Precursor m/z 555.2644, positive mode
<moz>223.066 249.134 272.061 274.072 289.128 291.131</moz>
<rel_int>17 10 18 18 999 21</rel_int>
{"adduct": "[2M+Na]+", "neutral_mass": "266.1379", "formula": "C12H18N4O3", "instrument": "Bruker timsTOF Pro 2", "collision_energy": "stepped 20/40/60 eV", "ccs": "220.9"}
